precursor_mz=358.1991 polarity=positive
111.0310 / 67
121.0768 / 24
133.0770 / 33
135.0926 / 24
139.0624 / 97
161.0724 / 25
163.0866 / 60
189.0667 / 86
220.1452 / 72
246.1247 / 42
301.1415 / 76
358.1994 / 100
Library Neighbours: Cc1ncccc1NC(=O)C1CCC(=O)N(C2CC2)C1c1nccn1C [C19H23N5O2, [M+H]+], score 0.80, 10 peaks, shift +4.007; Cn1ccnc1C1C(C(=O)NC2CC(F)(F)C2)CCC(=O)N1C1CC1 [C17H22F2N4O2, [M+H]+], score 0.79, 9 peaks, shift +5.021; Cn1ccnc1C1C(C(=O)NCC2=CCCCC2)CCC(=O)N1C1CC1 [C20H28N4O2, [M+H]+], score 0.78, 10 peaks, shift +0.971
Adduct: [M+H]+
Candidate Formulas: C17H23N7O2 (+1.4 ppm), C18H32NO2PS (+7.5 ppm), C14H24F5N5 (-9.4 ppm); 43 CHNOPSFCl formulas within 10 ppm
Formula: C17H23N7O2
Fragments: 301.1415 C14H17N6O2+; 246.1247 C13H16N3O2+; 220.1452 C12H18N3O+; 189.0667 C10H9N2O2+; 163.0866 C9H11N2O+; 139.0624 C5H7N4O+; 133.0770 C8H9N2+; 111.0310 C3H3N4O+
Smiles: CCn1cnnc1NC(=O)C1CCC(=O)N(C2CC2)C1c1nccn1C
Instrument: Bruker timsTOF Pro 2
Collision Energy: 20/40/60 eV combined
Ccs: 187.3
